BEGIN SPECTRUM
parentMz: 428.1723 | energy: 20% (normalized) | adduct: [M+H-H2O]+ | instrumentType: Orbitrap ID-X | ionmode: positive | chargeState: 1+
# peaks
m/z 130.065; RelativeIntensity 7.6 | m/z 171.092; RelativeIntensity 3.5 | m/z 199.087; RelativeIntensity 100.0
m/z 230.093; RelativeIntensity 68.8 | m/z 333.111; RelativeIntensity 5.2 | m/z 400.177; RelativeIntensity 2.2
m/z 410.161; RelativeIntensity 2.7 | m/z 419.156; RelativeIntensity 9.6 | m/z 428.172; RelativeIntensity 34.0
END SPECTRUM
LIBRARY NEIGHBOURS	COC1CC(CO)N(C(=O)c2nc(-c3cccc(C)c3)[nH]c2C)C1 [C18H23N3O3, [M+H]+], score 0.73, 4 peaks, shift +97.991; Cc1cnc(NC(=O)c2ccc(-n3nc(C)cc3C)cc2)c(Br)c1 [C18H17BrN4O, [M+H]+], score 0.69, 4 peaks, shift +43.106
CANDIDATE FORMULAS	C24H23N5O4 (+1.3 ppm), C14H29F2N7O3S2 (+3.3 ppm), C14H21F6N9O (-3.9 ppm); 90 CHNOPSFCl formulas within 5 ppm
FORMULA	C24H23N5O4
NAME	Fumiquinazoline a
SMILES	CC1NC2N(C1=O)c1ccccc1C2(O)CC1C(=O)NC(C)c2nc3ccccc3c(=O)n21
